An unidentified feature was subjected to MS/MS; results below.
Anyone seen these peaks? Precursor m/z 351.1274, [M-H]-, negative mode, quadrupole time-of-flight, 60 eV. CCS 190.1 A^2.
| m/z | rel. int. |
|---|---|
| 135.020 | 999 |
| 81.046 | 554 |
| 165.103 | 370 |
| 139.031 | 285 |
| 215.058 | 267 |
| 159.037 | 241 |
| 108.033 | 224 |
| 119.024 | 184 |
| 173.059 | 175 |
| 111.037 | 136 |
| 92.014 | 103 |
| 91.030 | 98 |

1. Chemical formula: C16H18F2N4O3
2. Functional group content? amide; pyridine; pyrazole
3. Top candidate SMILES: Cc1nn(C2CCOCC2)cc1C(=O)Nc1ccc(OC(F)F)nc1
